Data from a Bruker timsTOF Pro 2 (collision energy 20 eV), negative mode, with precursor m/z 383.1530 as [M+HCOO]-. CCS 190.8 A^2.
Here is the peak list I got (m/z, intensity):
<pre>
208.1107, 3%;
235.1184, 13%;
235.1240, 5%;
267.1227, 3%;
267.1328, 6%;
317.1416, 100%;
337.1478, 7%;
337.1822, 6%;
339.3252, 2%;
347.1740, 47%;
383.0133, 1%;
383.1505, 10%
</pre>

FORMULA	C16H20F2N4O2
SMILES	Cc1cccn2cc(CNC(=O)C3COCCN3CC(F)F)nc12
